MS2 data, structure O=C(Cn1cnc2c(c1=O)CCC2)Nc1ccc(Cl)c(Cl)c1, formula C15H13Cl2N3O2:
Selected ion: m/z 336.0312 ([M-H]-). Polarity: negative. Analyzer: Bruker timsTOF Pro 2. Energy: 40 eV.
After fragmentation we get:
+++ [> 30 %]: 135.056	149.072. ++ [5–30 %]: 93.046	159.972. + [≤ 5 %]: 185.952	119.061.
